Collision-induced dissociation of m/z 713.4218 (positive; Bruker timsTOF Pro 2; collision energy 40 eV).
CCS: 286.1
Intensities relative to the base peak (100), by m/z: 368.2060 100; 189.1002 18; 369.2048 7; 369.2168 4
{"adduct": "[2M+Na]+", "formula": "C18H27N5O2", "fragments": "368.2060 C18H27N5NaO2+; 189.1002 C9H14N2NaO+", "rdbe": "8", "smiles": "COc1c(C)cnc(CNC(=O)Nc2c(C)nn(C(C)C)c2C)c1C"}
